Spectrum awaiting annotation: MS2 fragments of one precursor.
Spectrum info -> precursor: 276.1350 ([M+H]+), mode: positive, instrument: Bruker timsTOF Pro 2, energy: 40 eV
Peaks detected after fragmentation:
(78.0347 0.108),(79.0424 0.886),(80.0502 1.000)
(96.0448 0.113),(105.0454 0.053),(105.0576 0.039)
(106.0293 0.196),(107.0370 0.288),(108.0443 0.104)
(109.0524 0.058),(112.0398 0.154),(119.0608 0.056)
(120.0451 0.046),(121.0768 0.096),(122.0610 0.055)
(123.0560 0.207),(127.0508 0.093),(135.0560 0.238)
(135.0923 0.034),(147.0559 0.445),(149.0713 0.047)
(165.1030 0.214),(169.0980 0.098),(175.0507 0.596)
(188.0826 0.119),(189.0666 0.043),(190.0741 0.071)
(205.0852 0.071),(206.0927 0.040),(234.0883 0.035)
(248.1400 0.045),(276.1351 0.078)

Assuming [M+H]+, what neutral mass results? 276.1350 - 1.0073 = 275.1277 Da.
My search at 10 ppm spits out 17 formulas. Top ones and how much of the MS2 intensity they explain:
C11H18FN3O4 -1.5 ppm, 63%
C14H17N3O3 +2.7 ppm, 100%
C9H18ClN7O +5.8 ppm, 75%
C8H18N7O2P +6.4 ppm, 92%
The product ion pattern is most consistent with C14H17N3O3 (mass error +2.7 ppm, RDBE 8).
Fragment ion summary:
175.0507 C9H7N2O2+, loss of C5H11NO
165.1030 C9H13N2O+, loss of C5H5NO2
147.0559 C8H7N2O+, loss of C6H11NO2
135.0560 C7H7N2O+, loss of C7H11NO2
107.0370 C6H5NO+, loss of C8H13N2O2
80.0502 C5H6N+, loss of C9H12N2O3
79.0424 C5H5N+, loss of C9H13N2O3
Structure: CCCN(C(=O)c1ccncc1)C1CC(=O)N(C)C1=O (C14H17N3O3).
